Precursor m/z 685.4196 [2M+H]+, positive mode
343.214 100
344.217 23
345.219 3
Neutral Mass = 342.2056
Formula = C19H26N4O2
Fragments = 343.214 C19H27N4O2+
Instrument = Bruker timsTOF Pro 2
Collision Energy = 20 eV
Ccs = 277.6
